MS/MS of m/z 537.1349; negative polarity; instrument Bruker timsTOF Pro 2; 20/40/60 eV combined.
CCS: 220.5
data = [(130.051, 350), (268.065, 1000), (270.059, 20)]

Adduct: [2M-H]-
Formula: C12H15NO4S
Fragments: 268.065 C12H14NO4S-, 130.051 C5H8NO3-
Smiles: C(=O)(CCc1cccs1)N1CCOC(C(=O)O)C1
Name: 4-[3-(thiophen-2-yl)propanoyl]morpholine-2-carboxylic acid
